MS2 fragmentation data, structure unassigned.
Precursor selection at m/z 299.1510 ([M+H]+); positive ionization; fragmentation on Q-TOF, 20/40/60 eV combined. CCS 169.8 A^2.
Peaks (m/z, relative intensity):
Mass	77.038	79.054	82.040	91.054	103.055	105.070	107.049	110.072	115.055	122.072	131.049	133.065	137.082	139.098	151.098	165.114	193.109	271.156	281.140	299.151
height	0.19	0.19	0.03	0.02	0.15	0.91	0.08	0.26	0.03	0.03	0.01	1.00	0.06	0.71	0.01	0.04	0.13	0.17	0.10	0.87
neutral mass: 298.1430
precursor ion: C16H19N4O2+
fragments: 139.098 C6H11N4+; 133.065 C9H9O+; 110.072 C5H8N3+; 105.070 C8H9+; 77.038 C6H5+
diagnostic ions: 77.038 = phenyl
formula: C16H18N4O2
rdbe: 10
groups: amide, benzene ring, pyrrolidine
smiles: O=C(C1CCc2ccccc2O1)N1CCC(c2nnc[nH]2)C1
name: 3-[1-(3,4-dihydro-2H-1-benzopyran-2-carbonyl)pyrrolidin-3-yl]-4H-1,2,4-triazole
